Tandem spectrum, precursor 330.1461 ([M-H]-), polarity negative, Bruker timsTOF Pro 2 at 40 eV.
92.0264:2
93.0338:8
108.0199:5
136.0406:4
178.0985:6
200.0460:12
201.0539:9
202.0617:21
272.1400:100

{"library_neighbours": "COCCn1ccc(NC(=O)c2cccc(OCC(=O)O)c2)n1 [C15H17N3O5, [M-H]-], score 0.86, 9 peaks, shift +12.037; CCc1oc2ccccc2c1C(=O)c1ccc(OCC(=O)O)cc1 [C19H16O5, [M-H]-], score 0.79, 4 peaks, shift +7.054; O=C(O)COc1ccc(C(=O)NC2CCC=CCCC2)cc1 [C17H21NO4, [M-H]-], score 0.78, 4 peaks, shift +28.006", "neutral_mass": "331.1532", "candidate_formulas": "C17H21N3O4 (+0.5 ppm), C11H27Cl2N5O2 (-2.4 ppm), C16H24F2NO2P (+6.4 ppm), C13H17N9O2 (+8.6 ppm), C12H27F2N3OS2 (-9.0 ppm); 44 CHNOPSFCl formulas within 10 ppm", "formula": "C17H21N3O4", "precursor_ion": "C17H20N3O4-", "fragments": "272.1400 C15H18N3O2-; 202.0617 C10H8N3O2-; 200.0460 C10H6N3O2-", "groups": "carboxylic acid, amide, benzene ring, pyrazole", "smiles": "CC(C)CCn1ccc(NC(=O)c2cccc(OCC(=O)O)c2)n1"}
